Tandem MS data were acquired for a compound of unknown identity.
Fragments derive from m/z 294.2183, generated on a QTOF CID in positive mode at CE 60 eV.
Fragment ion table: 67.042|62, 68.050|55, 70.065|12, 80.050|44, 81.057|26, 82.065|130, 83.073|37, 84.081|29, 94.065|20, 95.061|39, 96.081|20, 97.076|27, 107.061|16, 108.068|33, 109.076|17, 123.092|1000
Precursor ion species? [M+H]+
Exact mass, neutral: 293.2103
The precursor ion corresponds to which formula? C16H28N3O2+
What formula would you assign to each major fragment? 123.092 C7H11N2+; 82.065 C5H8N+; 80.050 C5H6N+; 68.050 C4H6N+; 67.042 C4H5N+
Identify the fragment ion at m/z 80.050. C5H6N+
Seeing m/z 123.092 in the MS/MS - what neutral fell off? C9H17NO2
Marker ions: 84.081 = tetrahydropyridinium (piperidine type)
Give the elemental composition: C16H27N3O2
Equivalents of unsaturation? 5
Q: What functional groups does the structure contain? amide, piperidine, pyrazole
Structure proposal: Cc1n[nH]c(C)c1C(C)C(=O)N1CCC(OC(C)C)CC1
